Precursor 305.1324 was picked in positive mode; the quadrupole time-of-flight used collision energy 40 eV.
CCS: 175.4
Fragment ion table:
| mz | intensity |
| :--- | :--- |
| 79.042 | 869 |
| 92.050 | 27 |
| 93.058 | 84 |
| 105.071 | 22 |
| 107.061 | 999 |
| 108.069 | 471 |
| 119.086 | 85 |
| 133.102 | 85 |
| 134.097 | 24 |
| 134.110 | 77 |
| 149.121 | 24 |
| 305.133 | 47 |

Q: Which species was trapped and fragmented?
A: [M+H]+
Q: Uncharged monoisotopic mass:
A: 304.1245
Q: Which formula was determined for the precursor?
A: C16H21N2O2S+
Q: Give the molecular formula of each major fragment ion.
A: 108.069 C6H8N2+; 107.061 C6H7N2+; 79.042 C5H5N+
Q: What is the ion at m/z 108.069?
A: C6H8N2+
Q: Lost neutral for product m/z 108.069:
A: C10H13O2S
Q: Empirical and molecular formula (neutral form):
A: C16H20N2O2S
Q: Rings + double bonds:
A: 8
Q: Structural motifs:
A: sulfonamide, benzene ring, pyridine
Q: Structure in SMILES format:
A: Cc1cc(C)c(C)c(S(=O)(=O)NCc2cccnc2)c1C
